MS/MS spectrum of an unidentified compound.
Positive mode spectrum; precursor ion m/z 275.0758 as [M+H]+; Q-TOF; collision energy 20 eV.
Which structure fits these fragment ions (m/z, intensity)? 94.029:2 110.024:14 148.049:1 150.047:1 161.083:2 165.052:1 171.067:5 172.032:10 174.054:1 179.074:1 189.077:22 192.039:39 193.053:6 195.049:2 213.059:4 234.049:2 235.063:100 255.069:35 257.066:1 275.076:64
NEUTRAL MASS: 274.0678
PRECURSOR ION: C10H10F3N4O2+
NEUTRAL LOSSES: FH (hydrogen fluoride) to 255.069
FORMULA: C10H9F3N4O2
NAME: 5-methyl-N-[1-methyl-3-(trifluoromethyl)-1H-pyrazol-4-yl]-1,2-oxazole-3-carboxamide
SMILES: Cc1cc(C(=O)Nc2cn(C)nc2C(F)(F)F)no1
